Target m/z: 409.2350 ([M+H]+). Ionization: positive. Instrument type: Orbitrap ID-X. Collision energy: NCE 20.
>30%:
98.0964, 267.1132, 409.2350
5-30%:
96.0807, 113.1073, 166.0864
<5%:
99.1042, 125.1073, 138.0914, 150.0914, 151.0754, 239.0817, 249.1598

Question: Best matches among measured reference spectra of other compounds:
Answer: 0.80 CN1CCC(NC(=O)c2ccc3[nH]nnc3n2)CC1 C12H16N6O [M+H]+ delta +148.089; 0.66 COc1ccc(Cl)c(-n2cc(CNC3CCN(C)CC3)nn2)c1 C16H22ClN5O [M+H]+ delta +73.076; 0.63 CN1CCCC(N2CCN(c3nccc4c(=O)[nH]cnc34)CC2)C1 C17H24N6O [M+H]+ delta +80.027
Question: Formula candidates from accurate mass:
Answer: C24H31F3O2 (+0.3 ppm), C16H33ClF4N4O (-0.4 ppm), C22H28N6O2 (+0.9 ppm); 36 CHNOPSFCl formulas within 5 ppm
Question: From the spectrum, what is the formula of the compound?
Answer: C22H28N6O2
Question: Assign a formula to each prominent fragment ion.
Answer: 166.0864 C9H12NO2+, 113.1073 C6H13N2+, 98.0964 C6H12N+
Question: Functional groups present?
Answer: secondary amine, benzene ring, piperidine
Question: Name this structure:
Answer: N-{3-ethoxy-4-[(1-phenyl-1H-tetraazol-5-yl)oxy]benzyl}-N-(4-piperidinylmethyl)amine
Question: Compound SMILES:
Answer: CCOc1cc(CNCC2CCNCC2)ccc1Oc1nnnn1-c1ccccc1
